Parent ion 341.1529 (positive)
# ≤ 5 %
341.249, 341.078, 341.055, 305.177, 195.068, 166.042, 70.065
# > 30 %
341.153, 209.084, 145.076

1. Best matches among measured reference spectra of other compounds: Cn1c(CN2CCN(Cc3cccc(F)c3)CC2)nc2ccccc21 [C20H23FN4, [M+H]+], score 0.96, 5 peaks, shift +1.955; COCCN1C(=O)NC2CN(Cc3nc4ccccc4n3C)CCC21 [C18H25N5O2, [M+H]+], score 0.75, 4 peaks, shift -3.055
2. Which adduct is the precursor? [M+H]+
3. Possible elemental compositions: C19H21ClN4 (+0.4 ppm), C9H24N8O2S2 (-2.2 ppm), C11H25ClN6O2S (+2.4 ppm), C9H21F5N6S (-3.6 ppm); 31 CHNOPSFCl formulas within 5 ppm
4. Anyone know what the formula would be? C19H21ClN4
5. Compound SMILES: Cn1c(CN2CCN(c3cccc(Cl)c3)CC2)nc2ccccc21
6. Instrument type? Orbitrap ID-X
7. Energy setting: NCE 20
